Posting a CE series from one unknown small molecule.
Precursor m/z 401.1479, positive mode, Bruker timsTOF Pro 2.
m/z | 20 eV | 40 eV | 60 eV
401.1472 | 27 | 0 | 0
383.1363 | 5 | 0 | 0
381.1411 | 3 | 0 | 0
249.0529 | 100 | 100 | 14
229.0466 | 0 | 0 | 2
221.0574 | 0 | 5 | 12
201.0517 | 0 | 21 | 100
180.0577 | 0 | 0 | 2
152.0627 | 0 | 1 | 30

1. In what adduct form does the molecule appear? [M+H]+
2. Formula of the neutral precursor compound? C22H19F3N2O2
3. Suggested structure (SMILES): O=C(NCc1noc2c1CCCC2)c1ccccc1-c1ccc(C(F)(F)F)cc1
